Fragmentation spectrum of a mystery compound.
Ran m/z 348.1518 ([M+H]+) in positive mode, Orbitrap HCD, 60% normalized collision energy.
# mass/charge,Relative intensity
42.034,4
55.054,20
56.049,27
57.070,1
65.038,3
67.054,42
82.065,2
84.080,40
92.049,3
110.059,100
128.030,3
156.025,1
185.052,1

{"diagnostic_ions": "84.080 = tetrahydropyridinium (piperidine type)", "formula": "C18H19F2N3O2", "rdbe": "10", "smiles": "Cc1cccc(OC2CCN(C(=O)Nc3c(F)cccc3F)CC2)n1"}
